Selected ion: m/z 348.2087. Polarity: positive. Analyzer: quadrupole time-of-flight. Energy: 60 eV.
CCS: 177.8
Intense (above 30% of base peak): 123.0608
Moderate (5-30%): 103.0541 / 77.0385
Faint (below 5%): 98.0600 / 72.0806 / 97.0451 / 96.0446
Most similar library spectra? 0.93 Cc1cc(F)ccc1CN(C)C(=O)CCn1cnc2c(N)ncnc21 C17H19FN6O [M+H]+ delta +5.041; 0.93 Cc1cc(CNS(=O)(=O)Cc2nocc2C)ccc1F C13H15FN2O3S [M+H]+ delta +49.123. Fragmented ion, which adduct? [M+H]+. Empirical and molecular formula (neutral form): C19H26FN3O2. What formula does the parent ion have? C19H27FN3O2+. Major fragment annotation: 123.0608 C8H8F+, 103.0541 C8H7+, 98.0600 C5H8NO+, 77.0385 C6H5+, 72.0806 C4H10N+. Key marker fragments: 77.0385 = phenyl. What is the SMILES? CCC(NC(=O)NCC1CC(=O)N(C2CC2)C1)c1ccc(C)c(F)c1. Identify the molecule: 3-[(1-cyclopropyl-5-oxopyrrolidin-3-yl)methyl]-1-[(1S)-1-(3-fluoro-4-methylphenyl)propyl]urea.
